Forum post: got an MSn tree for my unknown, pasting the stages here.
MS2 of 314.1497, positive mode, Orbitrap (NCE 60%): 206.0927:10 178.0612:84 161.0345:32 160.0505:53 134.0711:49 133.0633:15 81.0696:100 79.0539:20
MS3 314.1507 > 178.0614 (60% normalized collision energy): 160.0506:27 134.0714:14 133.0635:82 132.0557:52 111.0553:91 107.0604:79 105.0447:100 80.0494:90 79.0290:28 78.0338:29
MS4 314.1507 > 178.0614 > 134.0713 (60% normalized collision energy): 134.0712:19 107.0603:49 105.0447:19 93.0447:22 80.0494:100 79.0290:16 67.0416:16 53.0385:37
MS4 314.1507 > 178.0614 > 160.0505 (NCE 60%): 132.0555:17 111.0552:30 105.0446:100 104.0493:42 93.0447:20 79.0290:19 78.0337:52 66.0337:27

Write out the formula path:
C17H20N3O3+ -(C9H12O)-> C8H8N3O2+ -(CO2)-> C7H8N3+
C17H20N3O3+ -(C9H12O)-> C8H8N3O2+ -(H2O)-> C8H6N3O+
1. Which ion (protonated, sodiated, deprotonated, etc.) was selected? [M+H]+
2. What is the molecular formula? C17H19N3O3
3. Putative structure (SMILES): CCOC(=O)c1cnn2ccc(NC(=O)C3CC=CCC3)cc12
